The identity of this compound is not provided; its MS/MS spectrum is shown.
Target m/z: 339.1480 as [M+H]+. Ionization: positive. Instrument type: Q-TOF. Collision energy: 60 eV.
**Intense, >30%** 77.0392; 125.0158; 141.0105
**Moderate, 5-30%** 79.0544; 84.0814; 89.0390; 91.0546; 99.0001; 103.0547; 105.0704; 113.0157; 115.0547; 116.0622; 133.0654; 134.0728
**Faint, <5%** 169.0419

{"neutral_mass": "338.1397", "precursor_ion": "C17H24ClN2O3+", "fragments": "141.0105 C7H6ClO+; 125.0158 C7H6Cl+; 77.0392 C6H5+", "diagnostic_ions": "125.0158 = chlorobenzyl; 91.0546 = benzyl/tropylium; 77.0392 = phenyl", "formula": "C17H23ClN2O3", "rdbe": "7", "groups": "amide; benzene ring; pyrrolidine; aryl chloride", "smiles": "CCOc1cc(Cl)ccc1CNC(=O)C1(C)CCN(C(C)=O)C1"}
